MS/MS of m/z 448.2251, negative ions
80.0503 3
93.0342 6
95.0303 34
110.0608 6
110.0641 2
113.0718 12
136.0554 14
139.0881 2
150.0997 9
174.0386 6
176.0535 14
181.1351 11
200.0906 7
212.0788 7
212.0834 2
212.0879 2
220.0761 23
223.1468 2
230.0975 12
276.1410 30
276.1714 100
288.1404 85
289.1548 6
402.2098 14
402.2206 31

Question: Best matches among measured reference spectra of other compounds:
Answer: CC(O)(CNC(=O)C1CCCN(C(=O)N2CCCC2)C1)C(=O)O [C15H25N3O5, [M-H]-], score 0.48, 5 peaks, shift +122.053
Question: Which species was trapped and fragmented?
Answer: [M+HCOO]-
Question: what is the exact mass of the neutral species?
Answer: 403.2271
Question: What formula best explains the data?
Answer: C22H30FN3O3
Question: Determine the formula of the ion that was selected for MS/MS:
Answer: C23H31FN3O5-
Question: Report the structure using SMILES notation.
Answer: C1COCCC1(NC(=O)C1CCN(C(=O)N2CCCC2)CC1)c1ccc(F)cc1
Question: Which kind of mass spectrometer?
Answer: Bruker timsTOF Pro 2
Question: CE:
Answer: 60 eV
Question: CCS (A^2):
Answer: 211.8
